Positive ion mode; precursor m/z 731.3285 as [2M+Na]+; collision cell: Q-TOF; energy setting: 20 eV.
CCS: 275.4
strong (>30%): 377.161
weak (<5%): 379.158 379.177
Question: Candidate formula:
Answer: C19H22N4O3
